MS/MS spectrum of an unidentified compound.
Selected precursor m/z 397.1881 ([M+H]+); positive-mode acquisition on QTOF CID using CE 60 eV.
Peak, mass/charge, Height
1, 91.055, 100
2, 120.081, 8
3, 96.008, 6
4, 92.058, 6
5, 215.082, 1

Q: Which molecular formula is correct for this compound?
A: C21H24N4O4
Q: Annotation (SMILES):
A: O=C(Cn1c(=O)ccn(Cc2ccccc2)c1=O)N1CCN(C(=O)C2CC2)CC1
